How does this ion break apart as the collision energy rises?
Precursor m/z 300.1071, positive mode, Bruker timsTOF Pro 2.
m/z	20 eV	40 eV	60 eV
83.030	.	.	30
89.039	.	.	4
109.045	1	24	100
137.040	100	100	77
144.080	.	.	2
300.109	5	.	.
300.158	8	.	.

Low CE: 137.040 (C8H6FO+) most intense. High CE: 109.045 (C7H6F+) most intense.
Which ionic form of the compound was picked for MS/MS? [M+H]+. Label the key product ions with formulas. 137.040 C8H6FO+; 109.045 C7H6F+. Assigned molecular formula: C14H18FNO3S. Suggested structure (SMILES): Cc1ccc(C(=O)N2CCS(=O)(=O)C(C)(C)C2)c(F)c1. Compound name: 4-(2-fluoro-4-methylbenzoyl)-2,2-dimethyl-1lambda6-thiomorpholine-1,1-dione.
